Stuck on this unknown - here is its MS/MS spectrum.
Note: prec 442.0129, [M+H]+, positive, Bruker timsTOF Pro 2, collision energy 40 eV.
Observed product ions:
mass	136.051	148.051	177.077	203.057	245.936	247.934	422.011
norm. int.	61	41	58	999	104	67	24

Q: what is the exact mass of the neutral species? 441.0048. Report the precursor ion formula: C16H12BrF3N5O2+. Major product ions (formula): 245.936 C8H3BrF2NO+; 203.057 C9H7N4O2+; 177.077 C8H9N4O+. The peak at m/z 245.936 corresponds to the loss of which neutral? C8H9FN4O. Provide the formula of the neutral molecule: C16H11BrF3N5O2. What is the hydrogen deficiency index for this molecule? 12. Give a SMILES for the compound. c1(Br)ccc(NC(=O)c2cnn(-c3ccc(=O)[nH]n3)c2C)cc1C(F)(F)F.
